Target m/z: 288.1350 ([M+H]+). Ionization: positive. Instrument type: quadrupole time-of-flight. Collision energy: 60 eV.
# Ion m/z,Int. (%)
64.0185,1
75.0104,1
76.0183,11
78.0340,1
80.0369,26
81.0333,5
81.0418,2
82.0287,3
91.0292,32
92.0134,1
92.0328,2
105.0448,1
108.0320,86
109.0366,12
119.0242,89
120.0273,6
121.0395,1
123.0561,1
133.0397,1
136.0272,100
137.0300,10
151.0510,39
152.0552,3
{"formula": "C15H17N3O3", "name": "3-cyclopropyl-3-[(furan-2-yl)methyl]-1-(6-methoxypyridin-3-yl)urea", "smiles": "COc1ccc(NC(=O)N(Cc2ccco2)C2CC2)cn1"}
